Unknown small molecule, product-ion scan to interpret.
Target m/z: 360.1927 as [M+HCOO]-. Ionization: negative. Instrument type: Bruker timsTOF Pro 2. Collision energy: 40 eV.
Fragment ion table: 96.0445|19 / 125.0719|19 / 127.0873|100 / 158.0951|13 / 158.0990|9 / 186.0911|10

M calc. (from [M+HCOO]-): 360.1927 - 44.9982 = 315.1945 Da
The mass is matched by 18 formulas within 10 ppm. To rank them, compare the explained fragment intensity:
C18H25N3O2 -0.6 ppm, 100%
C11H22FN9O +4.3 ppm, 100%
C14H21N9 +7.9 ppm, 100%
C11H25N9S -2.7 ppm, 94%
C16H24F3N3 +7.2 ppm, 94%
Candidates C18H25N3O2 and C14H21N9 share identical fragment coverage; final call C18H25N3O2 (-0.6 ppm, RDBE 8).
Main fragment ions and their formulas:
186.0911 C12H12NO-, loss of C7H14N2O3
158.0951 C6H12N3O2-, loss of C13H14O2
127.0873 C6H11N2O-, loss of C13H15NO3
125.0719 C6H9N2O-, loss of C13H17NO3
96.0445 C5H6NO-, loss of C14H20N2O3
Each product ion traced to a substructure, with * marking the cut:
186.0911 *C(=O)NCc1ccc(C2CCC2)cc1
158.0951 *NC(=O)NC1CCC(=O)N(*)C1
127.0873 *NC1CCC(=O)N(C)C1
125.0719 *NC1CCC(=O)N(C)C1
Top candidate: 1-[(4-cyclobutylphenyl)methyl]-3-(1-methyl-6-oxopiperidin-3-yl)urea, C18H25N3O2, SMILES CN1CC(NC(=O)NCc2ccc(C3CCC3)cc2)CCC1=O
